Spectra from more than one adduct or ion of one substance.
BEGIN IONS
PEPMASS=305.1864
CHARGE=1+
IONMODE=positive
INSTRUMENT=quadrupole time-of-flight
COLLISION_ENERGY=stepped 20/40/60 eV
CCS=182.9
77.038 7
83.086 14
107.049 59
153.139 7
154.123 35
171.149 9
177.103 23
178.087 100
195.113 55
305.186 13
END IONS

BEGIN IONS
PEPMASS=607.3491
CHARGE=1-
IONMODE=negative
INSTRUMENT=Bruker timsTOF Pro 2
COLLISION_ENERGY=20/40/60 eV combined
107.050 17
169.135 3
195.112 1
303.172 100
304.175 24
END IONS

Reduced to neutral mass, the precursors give 304.1791 from 305.1864 as [M+H]+; 304.1782 from 607.3491 as [2M-H]-.
formula	C17H24N2O3
fragments	from the [2M-H]- precursor, 303.172 C17H23N2O3-, 169.135 C9H17N2O-, 107.050 C7H7O-
smiles	O=C(Cc1cccc(O)c1)NCCNC(=O)CC1CCCC1
